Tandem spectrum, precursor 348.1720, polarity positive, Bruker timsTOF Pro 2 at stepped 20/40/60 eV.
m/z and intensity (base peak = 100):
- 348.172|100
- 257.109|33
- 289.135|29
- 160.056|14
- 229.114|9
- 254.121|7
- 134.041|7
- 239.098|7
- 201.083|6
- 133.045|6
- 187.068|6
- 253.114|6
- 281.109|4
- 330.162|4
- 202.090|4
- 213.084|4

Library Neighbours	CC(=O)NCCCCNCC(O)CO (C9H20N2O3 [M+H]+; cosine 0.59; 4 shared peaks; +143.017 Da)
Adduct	[M+H]+
Candidate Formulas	C18H22FN3O3 (+0.6 ppm), C15H23F2N3O4 (-2.7 ppm), C21H21N3O2 (+3.9 ppm), C13H28F2NO5P (-7.5 ppm), C13H20F3N7O (-9.8 ppm); 49 CHNOPSFCl formulas within 10 ppm
Formula	C18H22FN3O3
Fragments	289.135 C16H18FN2O2+, 257.109 C15H14FN2O+, 160.056 C10H7FN+
Name	2-{1-[6-fluoro-2-(methoxymethyl)quinolin-4-yl]-3-hydroxypiperidin-3-yl}acetamide
Smiles	COCc1cc(N2CCCC(O)(CC(N)=O)C2)c2cc(F)ccc2n1
